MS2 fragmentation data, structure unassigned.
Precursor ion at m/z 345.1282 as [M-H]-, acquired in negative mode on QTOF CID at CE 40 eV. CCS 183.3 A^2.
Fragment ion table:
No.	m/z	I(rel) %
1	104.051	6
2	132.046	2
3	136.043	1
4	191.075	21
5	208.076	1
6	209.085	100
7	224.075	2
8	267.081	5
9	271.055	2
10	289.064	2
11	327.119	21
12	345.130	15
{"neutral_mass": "346.1351", "precursor_ion": "C18H21N2O3S-", "fragments": "327.119 C18H19N2O2S-, 209.085 C14H11NO-, 104.051 C7H6N-", "formula": "C18H22N2O3S", "rdbe": "9", "groups": "amide, sulfonamide, benzene ring", "smiles": "c1(S(=O)(=O)NC(C)(C)C)cccc(NC(=O)c2ccccc2)c1C"}
